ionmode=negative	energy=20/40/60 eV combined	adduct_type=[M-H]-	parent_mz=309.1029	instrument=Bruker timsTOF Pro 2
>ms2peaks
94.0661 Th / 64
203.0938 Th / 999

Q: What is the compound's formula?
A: C13H18N4O3S
Q: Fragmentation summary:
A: 203.0938 C10H11N4O-, 94.0661 C6H8N-
Q: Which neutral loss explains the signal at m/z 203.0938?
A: C3H6O2S
Q: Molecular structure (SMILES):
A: Cc1cc(C)c(C(=O)Nc2ccn(CCS(C)(=O)=O)n2)[nH]1
